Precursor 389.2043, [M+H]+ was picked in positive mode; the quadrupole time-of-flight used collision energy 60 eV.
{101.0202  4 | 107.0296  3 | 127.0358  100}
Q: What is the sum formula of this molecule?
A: C22H26F2N2O2
Q: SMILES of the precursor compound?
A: c1cc(CN2CCC(NC(=O)COc3ccc(CC)cc3)CC2)cc(F)c1F
